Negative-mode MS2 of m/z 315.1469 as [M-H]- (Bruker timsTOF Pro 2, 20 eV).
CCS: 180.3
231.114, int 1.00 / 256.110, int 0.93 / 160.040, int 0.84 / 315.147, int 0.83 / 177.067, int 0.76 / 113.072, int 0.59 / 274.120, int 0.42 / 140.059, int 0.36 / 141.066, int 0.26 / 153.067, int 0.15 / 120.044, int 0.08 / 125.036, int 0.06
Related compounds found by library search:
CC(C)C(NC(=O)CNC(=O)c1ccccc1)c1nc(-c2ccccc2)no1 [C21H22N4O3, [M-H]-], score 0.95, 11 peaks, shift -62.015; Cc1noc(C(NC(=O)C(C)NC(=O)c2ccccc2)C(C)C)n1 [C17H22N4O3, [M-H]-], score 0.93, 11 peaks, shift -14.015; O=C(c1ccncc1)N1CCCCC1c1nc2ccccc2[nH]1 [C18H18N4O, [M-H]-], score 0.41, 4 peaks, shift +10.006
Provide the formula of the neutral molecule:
C16H20N4O3
Translate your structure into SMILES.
Cc1noc(C(NC(=O)CNC(=O)c2ccccc2)C(C)C)n1
